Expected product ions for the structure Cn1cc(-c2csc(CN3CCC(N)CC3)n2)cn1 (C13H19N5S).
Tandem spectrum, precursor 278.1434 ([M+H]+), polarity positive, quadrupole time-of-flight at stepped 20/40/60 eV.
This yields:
Mass      Relative
-------------------
70.0659   57
81.9883   3
82.0655   3
96.0814   4
96.9988   2
110.0050  4
111.0128  3
113.1082  89
123.0032  7
137.0177  4
138.0248  100
149.0258  2
166.0436  12
178.0434  84
261.1178  92
278.1442  56
Collision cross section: 168.4
